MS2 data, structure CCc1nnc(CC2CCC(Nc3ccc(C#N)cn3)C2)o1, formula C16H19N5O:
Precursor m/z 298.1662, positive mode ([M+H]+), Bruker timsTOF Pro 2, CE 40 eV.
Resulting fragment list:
- big peaks (above 30% of base peak): 113.0713 [C5H9N2O+],120.0563 [C6H6N3+],179.1185 [C10H15N2O+]
- mid-size peaks (5-30%): 71.0608 [C3H7N2+],81.0704 [C6H9+],103.0299 [C6H3N2+]
- small peaks (below 5%): 67.0544 [C5H7+],79.0550 [C6H7+],106.0653,125.0714 [C6H9N2O+],137.1075 [C8H13N2+],225.1134 [C13H13N4+]
Collision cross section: 173.8
